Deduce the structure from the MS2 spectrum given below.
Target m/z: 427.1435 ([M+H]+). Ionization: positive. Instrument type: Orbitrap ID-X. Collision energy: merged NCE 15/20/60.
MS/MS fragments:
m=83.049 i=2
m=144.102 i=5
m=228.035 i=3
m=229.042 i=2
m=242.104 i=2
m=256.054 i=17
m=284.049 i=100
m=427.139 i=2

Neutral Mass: 426.1362
Precursor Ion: C21H23N4O4S+
Fragments: 284.049 C14H10N3O2S+, 256.054 C13H10N3OS+, 144.102 C7H14NO2+
Formula: C21H22N4O4S
Rdbe: 13
Groups: amide, benzene ring, piperidine, thiazole
Smiles: Cc1nn(CC(=O)N2CCC3(CC2)OCCO3)c(=O)c2nc(-c3ccccc3)sc12
